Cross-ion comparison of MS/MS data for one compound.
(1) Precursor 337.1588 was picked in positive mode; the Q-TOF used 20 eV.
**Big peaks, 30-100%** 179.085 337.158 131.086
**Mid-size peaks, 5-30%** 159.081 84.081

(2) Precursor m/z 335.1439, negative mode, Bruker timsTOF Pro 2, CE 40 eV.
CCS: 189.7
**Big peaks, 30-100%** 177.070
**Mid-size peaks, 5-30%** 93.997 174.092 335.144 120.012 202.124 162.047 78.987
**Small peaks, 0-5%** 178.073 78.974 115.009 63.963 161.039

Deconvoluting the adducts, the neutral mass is 336.1515 from 337.1588 as [M+H]+, 336.1512 from 335.1439 as [M-H]-.
Elemental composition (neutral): C17H24N2O3S
What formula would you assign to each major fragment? from the [M-H]- precursor, 202.124 C13H16NO-; 177.070 C6H13N2O2S-; 174.092 C11H12NO-; 120.012 C3H6NO2S-; 93.997 CH4NO2S-
Inferred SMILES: CS(=O)(=O)NC1CCN(C(=O)C2CCc3ccccc3C2)CC1
